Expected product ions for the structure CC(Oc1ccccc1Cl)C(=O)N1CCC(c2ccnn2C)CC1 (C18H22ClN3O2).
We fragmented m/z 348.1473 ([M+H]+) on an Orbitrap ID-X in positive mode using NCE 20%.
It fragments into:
84.0808 : 2; 109.0760 : 18; 137.1075 : 4; 155.0259 : 13; 164.1184 : 19; 166.1341 : 20; 192.1497 : 18; 220.1448 : 19; 221.1527 : 12; 348.1475 : 100
